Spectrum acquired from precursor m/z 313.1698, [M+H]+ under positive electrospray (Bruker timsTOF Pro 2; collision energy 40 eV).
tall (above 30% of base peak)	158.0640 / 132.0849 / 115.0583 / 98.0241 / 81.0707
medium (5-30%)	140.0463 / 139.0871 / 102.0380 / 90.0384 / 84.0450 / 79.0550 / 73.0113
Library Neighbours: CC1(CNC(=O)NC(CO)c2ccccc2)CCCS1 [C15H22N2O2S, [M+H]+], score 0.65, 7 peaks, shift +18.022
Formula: C14H24N4O2S
Smiles: C(CNC(=O)N1CC(C)SC(C)C1)c1nc(C(C)C)no1
